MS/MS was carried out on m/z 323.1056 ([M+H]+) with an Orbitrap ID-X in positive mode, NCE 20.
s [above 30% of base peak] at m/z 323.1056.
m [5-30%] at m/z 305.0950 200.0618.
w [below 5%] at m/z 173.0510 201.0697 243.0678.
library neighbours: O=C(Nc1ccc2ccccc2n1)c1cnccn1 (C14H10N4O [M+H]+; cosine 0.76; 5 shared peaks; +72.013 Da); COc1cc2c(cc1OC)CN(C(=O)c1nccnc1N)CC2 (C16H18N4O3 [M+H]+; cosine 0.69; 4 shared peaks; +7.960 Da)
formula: C16H11FN6O
precursor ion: C16H12FN6O+
neutral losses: H2O (water) to 305.0950
groups: amide; benzene ring; aryl fluoride
smiles: c1(C(=O)NNc2nc3cc(F)ccc3n3cccc23)cnccn1
